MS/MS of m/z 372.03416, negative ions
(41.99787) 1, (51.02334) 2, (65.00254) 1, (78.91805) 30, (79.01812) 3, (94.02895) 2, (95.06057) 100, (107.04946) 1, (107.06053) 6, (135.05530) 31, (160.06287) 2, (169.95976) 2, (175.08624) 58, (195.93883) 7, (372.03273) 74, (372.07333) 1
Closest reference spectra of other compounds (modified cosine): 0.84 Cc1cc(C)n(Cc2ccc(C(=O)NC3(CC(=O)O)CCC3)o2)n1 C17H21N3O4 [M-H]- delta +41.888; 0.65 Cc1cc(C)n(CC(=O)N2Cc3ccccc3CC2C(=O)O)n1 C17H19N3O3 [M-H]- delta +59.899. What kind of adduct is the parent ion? [M-H]-. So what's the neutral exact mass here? 373.0426. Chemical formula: C17H16BrN3O2. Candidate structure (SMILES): c1(C)cc(C)n(Cc2ccc(C(=O)Nc3cccc(Br)c3)o2)n1. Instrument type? Orbitrap ID-X. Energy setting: NCE 20/30/60 merged.
